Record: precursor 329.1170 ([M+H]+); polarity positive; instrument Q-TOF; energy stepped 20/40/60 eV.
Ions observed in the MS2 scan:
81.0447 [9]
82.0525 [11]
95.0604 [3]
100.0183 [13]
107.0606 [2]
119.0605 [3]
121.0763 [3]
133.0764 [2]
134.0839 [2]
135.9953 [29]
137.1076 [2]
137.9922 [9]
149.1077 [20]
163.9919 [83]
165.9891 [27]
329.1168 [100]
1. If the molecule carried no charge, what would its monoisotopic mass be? 328.1091
2. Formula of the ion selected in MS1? C17H18ClN4O+
3. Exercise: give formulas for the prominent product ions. 163.9919 C8H3ClNO+; 149.1077 C9H13N2+; 135.9953 C7H3ClN+; 100.0183 C7H2N+; 82.0525 C4H6N2+
4. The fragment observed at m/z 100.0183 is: C7H2N+
5. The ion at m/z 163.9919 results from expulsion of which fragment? C9H15N3
6. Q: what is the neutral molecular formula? C17H17ClN4O
7. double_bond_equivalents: 11
8. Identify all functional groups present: amide, nitrile, benzene ring, piperidine, imidazole, aryl chloride
9. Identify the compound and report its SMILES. N#Cc1ccc(Cl)c(C(=O)N2CCC(Cc3ncc[nH]3)CC2)c1
